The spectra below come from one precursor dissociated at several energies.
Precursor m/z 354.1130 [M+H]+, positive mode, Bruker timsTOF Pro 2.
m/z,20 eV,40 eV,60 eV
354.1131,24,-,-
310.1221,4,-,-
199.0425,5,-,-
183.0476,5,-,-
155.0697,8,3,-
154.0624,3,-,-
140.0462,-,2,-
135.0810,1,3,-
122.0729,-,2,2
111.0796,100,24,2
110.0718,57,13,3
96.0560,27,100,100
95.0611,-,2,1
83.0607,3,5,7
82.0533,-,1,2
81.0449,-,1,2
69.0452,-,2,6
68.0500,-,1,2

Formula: C15H19N3O5S
Smiles: COc1cc(C)c(S(=O)(=O)NC(C(=O)O)c2ccnn2C)cc1C
